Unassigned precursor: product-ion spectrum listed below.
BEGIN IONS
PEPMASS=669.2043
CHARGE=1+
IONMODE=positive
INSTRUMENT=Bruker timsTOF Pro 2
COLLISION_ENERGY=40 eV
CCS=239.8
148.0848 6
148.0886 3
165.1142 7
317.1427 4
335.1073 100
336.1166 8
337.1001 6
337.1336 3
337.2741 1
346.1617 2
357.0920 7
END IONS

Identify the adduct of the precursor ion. [2M+H]+
Based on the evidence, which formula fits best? C16H16ClFN4O
SMILES: Nc1ccc(C2CCCN2C(=O)Cc2c(F)cccc2Cl)nn1
